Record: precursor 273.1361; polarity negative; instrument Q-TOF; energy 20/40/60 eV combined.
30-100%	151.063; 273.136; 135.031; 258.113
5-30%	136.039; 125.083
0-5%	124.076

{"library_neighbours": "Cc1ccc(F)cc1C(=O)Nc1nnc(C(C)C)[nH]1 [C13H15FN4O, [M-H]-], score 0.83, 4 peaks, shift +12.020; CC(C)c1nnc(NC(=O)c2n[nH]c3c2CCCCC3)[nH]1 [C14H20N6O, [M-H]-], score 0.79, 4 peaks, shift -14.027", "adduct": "[M-H]-", "candidate_formulas": "C14H18N4O2 (+1.5 ppm), C9H21F3N4S (-1.9 ppm), C12H23N2O3P (-4.6 ppm), C13H23ClN2O2 (-5.2 ppm); 12 CHNOPSFCl formulas within 10 ppm", "formula": "C14H18N4O2", "neutral_losses": "CH3 (a methyl radical) to 258.113", "smiles": "COC(C(=O)Nc1nnc(C(C)C)[nH]1)c1ccccc1"}
